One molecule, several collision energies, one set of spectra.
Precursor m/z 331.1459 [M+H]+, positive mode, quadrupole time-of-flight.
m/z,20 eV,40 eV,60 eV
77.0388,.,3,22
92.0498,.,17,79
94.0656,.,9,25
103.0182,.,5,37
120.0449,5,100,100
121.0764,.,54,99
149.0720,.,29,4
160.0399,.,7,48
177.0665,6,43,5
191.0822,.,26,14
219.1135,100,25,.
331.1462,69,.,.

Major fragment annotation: 121.0764 C7H9N2+, 120.0449 C7H6NO+, 103.0182 C7H3O+, 94.0656 C6H8N+, 92.0498 C6H6N+, 77.0388 C6H5+
Deduce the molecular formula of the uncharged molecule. C18H19FN2O3
Proposed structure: CNC(=O)c1ccc(NC(=O)CCCOc2ccccc2F)cc1
